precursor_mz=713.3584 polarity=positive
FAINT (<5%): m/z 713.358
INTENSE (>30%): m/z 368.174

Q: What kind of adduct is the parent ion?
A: [2M+Na]+
Q: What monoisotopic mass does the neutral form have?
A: 345.1841
Q: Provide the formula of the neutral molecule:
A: C22H23N3O
Q: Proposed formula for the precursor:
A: C44H46N6NaO2+
Q: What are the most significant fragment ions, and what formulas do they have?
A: 368.174 C22H23N3NaO+
Q: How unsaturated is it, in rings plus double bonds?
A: 13
Q: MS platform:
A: Bruker timsTOF Pro 2
Q: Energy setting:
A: stepped 20/40/60 eV
Q: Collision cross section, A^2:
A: 271.8
